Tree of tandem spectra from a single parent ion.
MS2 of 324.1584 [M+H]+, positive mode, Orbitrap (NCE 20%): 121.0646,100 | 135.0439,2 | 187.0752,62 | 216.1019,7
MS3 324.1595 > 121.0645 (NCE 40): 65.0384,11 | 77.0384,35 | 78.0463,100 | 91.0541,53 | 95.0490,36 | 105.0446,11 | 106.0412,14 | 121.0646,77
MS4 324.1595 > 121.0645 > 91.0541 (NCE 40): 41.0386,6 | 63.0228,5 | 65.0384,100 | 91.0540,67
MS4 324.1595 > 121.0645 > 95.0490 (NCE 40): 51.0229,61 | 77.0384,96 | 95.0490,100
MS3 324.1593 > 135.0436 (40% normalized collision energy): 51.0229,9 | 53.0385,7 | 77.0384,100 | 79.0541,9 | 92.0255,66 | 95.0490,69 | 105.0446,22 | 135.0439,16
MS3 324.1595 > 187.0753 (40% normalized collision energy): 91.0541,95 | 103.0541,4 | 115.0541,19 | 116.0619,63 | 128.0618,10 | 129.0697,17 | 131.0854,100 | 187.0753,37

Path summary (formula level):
C20H22NO3+ -(C12H13NO2)-> C8H9O+ -(CH2O)-> C7H7+
C20H22NO3+ -(C12H13NO2)-> C8H9O+ -(C2H2)-> C6H7O+
C20H22NO3+ -(C12H15NO)-> C8H7O2+
C20H22NO3+ -(C8H11NO)-> C12H11O2+
formula	C20H21NO3
smiles	c1(CNC(=O)c2oc3c(C)c(C)ccc3c2C)ccc(OC)cc1
name	N-(4-methoxybenzyl)-3,6,7-trimethyl-1-benzofuran-2-carboxamide
